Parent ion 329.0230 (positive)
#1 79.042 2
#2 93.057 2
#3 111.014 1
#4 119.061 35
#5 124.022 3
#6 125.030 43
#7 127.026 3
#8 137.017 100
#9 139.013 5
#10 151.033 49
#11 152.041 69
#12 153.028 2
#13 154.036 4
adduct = [M+H]+
neutral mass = 328.0152
candidate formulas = C8H14ClN4O4PS (-1.4 ppm), C13H10F2N2O2S2 (+1.7 ppm), C12H7ClF2N4O3 (-5.3 ppm), C10H12Cl2F2N4S (+9.0 ppm); 112 CHNOPSFCl formulas within 10 ppm
formula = C13H10F2N2O2S2
smiles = O=S(=O)(c1cc(F)ccc1F)N1CCSc2ccncc21
instrument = Bruker timsTOF Pro 2
collision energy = 40 eV
ccs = 163.2
